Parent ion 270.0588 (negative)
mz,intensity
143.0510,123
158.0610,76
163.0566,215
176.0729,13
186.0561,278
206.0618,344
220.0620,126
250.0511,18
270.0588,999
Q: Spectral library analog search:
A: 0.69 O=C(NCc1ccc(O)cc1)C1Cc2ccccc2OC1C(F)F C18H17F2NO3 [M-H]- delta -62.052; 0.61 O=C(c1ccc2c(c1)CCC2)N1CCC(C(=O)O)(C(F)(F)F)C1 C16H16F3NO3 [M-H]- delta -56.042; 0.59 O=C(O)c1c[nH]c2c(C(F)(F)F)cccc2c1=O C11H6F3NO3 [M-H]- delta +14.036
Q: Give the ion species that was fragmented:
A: [M-H]-
Q: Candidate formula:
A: C12H11F2NO4
Q: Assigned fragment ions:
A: 220.0620 C11H10NO4-; 206.0618 C11H9FNO2-; 186.0561 C11H8NO2-; 158.0610 C10H8NO-
Q: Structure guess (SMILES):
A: c1cc(NC(=O)C2(C)CC2(F)F)cc(C(=O)O)c1O
Q: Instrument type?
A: Bruker timsTOF Pro 2
Q: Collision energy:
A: 20 eV
Q: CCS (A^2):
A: 155.7
